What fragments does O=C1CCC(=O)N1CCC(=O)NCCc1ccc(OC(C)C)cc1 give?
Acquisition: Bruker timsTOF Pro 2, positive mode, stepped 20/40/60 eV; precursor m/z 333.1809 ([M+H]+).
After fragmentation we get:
77.039 13 C6H5+
84.045 4 C4H6NO+
91.055 9 C7H7+
93.071 9 C7H9+
100.040 3 C4H6NO2+
103.055 12 C8H7+
112.040 8 C5H6NO2+
121.066 69 C8H9O+
126.056 13 C6H8NO2+
138.092 5 C8H12NO+
154.051 100 C7H8NO3+
163.113 25 C11H15O+
180.139 7 C11H18NO+
291.134 39 C15H19N2O4+
333.181 27 C18H25N2O4+
CCS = 179.8
